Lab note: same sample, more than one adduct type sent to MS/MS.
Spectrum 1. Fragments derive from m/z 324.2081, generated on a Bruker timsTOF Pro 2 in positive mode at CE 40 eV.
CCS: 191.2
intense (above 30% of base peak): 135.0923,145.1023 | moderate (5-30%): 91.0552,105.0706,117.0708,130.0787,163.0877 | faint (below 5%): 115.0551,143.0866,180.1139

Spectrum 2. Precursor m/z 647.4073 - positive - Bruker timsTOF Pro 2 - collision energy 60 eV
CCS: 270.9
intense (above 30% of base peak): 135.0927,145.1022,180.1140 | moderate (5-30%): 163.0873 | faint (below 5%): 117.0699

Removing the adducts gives 323.2008 from 324.2081 as [M+H]+; 323.2000 from 647.4073 as [2M+H]+.
1. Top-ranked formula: C20H25N3O
2. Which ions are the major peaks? from the [M+H]+ precursor, 163.0877 C9H11N2O+, 145.1023 C11H13+, 135.0923 C8H11N2+, 117.0708 C9H9+, 91.0552 C7H7+
3. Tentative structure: C(=O)(Cc1n[nH]c2c1CCCC2)NC1CC(C)(C)c2ccccc21
